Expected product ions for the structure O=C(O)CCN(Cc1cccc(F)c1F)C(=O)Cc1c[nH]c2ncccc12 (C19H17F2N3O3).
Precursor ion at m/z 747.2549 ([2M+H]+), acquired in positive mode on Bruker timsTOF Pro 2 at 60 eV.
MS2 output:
131.0607; 22 | 131.0669; 3 | 159.0564; 17 | 177.0666; 3 | 374.1313; 100
Ion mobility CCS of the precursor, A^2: 259.6
